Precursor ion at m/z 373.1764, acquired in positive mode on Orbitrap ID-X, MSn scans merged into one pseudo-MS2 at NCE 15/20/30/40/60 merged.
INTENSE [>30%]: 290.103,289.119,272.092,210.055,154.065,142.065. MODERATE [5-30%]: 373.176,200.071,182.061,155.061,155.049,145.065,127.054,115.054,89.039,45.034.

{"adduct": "[M+H]+", "formula": "C20H24N2O5", "fragments": "289.119 C15H17N2O4+, 272.092 C15H14NO4+, 210.055 C13H8NO2+, 182.061 C12H8NO+, 154.065 C11H8N+", "smiles": "CC(C)CC(=O)NCCn1cc(C(=O)O)c(=O)cc1C(O)c1ccccc1", "name": "3-Pyridinecarboxylic acid, 1,4-dihydro-6-(hydroxyphenylmethyl)-1-[2-[(3-methyl-1-oxobutyl)amino]ethyl]-4-oxo-"}
